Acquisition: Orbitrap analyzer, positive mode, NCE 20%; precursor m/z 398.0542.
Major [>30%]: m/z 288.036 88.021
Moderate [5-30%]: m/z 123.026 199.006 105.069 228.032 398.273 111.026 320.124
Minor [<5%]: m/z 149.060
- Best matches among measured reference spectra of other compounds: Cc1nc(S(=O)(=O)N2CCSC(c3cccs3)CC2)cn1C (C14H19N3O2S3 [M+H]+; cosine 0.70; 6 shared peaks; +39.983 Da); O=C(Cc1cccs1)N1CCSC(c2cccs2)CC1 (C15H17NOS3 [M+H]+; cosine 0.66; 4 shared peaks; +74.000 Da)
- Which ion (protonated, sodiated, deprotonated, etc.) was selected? [M+H]+
- From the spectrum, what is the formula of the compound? C17H19NO4S3
- Annotate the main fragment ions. 288.036 C11H14NO4S2+; 123.026 C7H7S+; 88.021 C3H6NS+
- Present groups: sulfonamide; thioether; benzene ring; thiophene
- Connectivity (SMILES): O=S(=O)(c1ccc2c(c1)OCCO2)N1CCSC(c2cccs2)CC1
